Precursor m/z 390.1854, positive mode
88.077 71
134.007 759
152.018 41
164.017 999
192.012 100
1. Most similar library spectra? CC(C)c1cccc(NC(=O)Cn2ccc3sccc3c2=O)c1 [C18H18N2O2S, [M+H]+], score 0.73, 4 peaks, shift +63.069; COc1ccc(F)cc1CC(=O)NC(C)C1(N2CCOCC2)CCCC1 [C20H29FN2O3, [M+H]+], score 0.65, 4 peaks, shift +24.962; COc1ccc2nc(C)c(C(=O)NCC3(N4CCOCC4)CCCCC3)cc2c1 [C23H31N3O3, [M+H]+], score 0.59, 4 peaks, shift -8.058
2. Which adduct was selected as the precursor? [M+H]+
3. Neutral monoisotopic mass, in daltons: 389.1773
4. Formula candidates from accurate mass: C12H29ClFN7O2S (+1.3 ppm), C20H27N3O3S (+2.1 ppm), C16H29ClN5O2P (+8.7 ppm); 88 CHNOPSFCl formulas within 10 ppm
5. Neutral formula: C20H27N3O3S
6. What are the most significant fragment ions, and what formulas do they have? 192.012 C9H6NO2S+; 164.017 C8H6NOS+; 134.007 C7H4NS+
7. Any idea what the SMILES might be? O=C(Cn1ccc2sccc2c1=O)NCC1(N2CCOCC2)CCCCC1
8. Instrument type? Bruker timsTOF Pro 2
9. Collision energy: 60 eV
10. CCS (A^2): 184.6
